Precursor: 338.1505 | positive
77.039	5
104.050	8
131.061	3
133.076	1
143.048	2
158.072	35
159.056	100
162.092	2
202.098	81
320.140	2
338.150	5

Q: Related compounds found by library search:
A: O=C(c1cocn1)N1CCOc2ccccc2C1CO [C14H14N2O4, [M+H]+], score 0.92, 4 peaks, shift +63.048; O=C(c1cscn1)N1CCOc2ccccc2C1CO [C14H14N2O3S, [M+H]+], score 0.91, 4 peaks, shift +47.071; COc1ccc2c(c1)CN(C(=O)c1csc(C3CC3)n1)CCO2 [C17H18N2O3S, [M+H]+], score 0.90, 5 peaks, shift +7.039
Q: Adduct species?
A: [M+H]+
Q: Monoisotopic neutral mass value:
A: 337.1426
Q: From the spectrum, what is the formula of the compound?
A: C19H19N3O3
Q: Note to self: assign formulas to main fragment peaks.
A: 202.098 C11H12N3O+, 159.056 C9H7N2O+, 158.072 C9H8N3+
Q: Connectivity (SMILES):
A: Cn1nc(C(=O)N2CCOc3ccccc3C2CO)c2ccccc21
Q: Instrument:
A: Bruker timsTOF Pro 2
Q: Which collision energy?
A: 20/40/60 eV combined
Q: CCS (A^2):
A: 254.1
